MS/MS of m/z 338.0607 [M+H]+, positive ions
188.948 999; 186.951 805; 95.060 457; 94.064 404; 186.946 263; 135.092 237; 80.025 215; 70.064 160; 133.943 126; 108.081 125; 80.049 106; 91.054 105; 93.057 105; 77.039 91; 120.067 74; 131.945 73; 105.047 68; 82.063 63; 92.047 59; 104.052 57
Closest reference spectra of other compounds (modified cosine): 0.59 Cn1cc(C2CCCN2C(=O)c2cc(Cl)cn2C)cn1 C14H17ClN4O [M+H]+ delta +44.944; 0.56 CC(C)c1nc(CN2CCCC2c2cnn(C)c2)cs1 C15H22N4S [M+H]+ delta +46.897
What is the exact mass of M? 337.0538
Give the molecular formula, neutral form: C13H16BrN5O
Top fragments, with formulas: 186.951 C5H4BrN2O+, 95.060 C5H7N2+, 94.064 C6H8N+
Substructure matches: amide; pyrrolidine; pyrazole; aryl bromide
SMILES: Cc1n[nH]c(C(=O)N2CCCC2c2cnn(C)c2)c1Br
Which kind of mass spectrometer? Bruker timsTOF Pro 2
Collision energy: 60 eV
Collision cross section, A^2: 163.1
